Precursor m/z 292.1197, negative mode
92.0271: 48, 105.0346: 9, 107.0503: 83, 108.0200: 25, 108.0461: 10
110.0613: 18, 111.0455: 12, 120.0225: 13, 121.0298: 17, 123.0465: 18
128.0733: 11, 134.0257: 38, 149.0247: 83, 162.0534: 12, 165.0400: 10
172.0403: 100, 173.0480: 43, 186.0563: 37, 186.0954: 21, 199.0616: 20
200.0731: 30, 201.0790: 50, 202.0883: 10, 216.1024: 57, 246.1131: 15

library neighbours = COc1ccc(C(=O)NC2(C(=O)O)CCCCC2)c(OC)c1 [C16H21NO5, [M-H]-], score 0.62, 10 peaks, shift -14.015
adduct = [M-H]-
formula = C15H19NO5
smiles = COc1ccc(C(=O)NC2(C(=O)O)CCCC2)c(OC)c1
instrument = Bruker timsTOF Pro 2
collision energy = 40 eV
ccs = 174.1
